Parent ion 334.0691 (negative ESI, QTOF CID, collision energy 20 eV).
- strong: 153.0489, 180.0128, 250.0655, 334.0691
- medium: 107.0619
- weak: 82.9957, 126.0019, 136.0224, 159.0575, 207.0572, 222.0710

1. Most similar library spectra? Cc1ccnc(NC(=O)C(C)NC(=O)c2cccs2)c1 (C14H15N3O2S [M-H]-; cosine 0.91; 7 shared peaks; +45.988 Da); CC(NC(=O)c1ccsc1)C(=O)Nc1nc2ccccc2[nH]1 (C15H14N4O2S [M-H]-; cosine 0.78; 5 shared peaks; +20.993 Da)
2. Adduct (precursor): [M-H]-
3. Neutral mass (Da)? 335.0762
4. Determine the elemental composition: C15H17N3O2S2
5. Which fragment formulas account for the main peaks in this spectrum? 250.0655 C11H12N3O2S-, 222.0710 C10H12N3OS-, 180.0128 C8H6NO2S-, 153.0489 C7H9N2S-, 126.0019 C5H4NOS-, 107.0619 C6H7N2-
6. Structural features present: amide; thioether; pyridine; thiophene
7. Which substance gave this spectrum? N-{4-[(methylsulfanyl)methyl]pyridin-2-yl}-2-[(thiophen-2-yl)formamido]propanamide
8. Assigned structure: CSCc1ccnc(NC(=O)C(C)NC(=O)c2cccs2)c1
